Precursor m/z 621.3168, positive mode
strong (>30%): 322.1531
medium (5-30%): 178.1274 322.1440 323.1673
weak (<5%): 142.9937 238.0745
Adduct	[2M+Na]+
Formula	C17H21N3O2
Instrument	Bruker timsTOF Pro 2
Collision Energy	40 eV
